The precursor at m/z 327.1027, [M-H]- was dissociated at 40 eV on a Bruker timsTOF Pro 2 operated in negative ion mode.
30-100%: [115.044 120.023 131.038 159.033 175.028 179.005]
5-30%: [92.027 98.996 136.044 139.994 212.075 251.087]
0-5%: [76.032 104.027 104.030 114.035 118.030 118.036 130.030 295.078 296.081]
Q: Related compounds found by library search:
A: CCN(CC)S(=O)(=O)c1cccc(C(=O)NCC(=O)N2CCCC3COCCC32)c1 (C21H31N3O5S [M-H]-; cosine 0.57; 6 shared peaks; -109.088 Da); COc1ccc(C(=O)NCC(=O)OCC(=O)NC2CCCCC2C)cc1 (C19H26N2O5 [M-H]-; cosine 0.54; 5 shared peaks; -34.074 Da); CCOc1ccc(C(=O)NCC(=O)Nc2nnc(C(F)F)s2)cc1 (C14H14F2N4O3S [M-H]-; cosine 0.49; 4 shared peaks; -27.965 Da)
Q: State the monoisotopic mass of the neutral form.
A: 328.1093
Q: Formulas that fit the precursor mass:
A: C14H20N2O5S (+2.1 ppm), C13H25ClO5S (-3.5 ppm), C10H19F2N4O4P (-3.7 ppm), C13H23F2O3PS (+8.0 ppm); 67 CHNOPSFCl formulas within 10 ppm
Q: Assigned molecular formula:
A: C14H20N2O5S
Q: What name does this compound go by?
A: methyl 2-{[4-(diethylsulfamoyl)phenyl]formamido}acetate
Q: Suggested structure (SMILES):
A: CCN(CC)S(=O)(=O)c1ccc(C(=O)NCC(=O)OC)cc1
